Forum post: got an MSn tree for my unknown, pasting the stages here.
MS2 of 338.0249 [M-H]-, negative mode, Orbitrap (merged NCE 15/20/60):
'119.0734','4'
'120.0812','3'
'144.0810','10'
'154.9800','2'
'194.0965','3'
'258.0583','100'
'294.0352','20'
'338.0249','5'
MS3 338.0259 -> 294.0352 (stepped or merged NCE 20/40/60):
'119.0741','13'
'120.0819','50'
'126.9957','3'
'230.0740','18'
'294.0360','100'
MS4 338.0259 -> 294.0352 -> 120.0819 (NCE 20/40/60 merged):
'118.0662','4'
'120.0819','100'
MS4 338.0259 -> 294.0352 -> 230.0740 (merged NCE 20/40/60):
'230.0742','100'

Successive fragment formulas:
C15H13ClNO4S- -(CO2)-> C14H13ClNO2S- -(C6H3ClO2S)-> C8H10N-
Question: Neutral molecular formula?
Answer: C15H14ClNO4S
Question: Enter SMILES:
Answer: Cc1ccc(NS(=O)(=O)c2ccc(Cl)c(C(=O)O)c2)cc1C
